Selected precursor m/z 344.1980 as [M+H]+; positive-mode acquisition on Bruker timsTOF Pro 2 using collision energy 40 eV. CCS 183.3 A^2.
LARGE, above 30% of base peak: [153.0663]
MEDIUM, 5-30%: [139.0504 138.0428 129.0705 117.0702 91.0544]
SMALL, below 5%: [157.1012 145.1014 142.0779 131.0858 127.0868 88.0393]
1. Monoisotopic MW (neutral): 343.1896
2. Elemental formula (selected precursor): C19H26N3O3+
3. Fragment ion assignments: 153.0663 C7H9N2O2+; 145.1014 C11H13+; 142.0779 C11H10+; 139.0504 C6H7N2O2+; 138.0428 C6H6N2O2+; 129.0705 C10H9+; 117.0702 C9H9+; 91.0544 C7H7+
4. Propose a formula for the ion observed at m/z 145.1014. C11H13+
5. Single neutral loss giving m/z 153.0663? C12H17NO
6. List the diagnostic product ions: 91.0544 = benzyl/tropylium
7. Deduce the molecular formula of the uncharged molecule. C19H25N3O3
8. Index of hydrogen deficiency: 9
9. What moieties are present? amide; alcohol; methoxy; benzene ring; piperidine; pyrazole
10. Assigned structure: COc1c(C(=O)N2CCC(c3ccccc3)C(CO)C2)c(C)nn1C
